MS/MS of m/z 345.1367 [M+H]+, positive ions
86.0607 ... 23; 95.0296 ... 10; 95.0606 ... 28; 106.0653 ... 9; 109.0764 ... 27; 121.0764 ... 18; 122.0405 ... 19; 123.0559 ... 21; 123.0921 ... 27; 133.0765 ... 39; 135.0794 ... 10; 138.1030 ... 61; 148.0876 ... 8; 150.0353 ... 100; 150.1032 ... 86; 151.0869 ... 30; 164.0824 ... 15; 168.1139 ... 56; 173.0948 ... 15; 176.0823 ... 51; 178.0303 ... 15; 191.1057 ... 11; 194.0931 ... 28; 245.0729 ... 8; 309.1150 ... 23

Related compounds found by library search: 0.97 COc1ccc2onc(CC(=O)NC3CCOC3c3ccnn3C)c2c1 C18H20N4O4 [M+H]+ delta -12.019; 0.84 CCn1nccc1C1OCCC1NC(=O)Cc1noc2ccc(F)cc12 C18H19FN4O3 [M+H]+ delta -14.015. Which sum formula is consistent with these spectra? C17H17FN4O3. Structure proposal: C1CC(NC(=O)Cc2noc3ccc(F)cc23)C(c2ccnn2C)O1. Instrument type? Bruker timsTOF Pro 2. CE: 40 eV. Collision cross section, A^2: 181.3.
